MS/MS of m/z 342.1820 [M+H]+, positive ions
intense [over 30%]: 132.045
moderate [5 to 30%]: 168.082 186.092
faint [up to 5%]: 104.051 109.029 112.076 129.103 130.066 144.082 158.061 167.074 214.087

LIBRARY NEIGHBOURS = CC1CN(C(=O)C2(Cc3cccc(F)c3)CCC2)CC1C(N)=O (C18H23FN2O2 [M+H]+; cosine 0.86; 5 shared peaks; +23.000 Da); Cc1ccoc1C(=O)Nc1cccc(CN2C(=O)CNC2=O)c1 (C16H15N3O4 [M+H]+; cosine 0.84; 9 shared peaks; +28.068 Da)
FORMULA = C19H23N3O3
FRAGMENTS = 186.092 C12H12NO+; 168.082 C12H10N+; 132.045 C8H6NO+
SMILES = Cc1ccoc1C(=O)Nc1ccccc1CN1CCCC(C(N)=O)C1
INSTRUMENT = Bruker timsTOF Pro 2
COLLISION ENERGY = 40 eV
CCS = 181.5
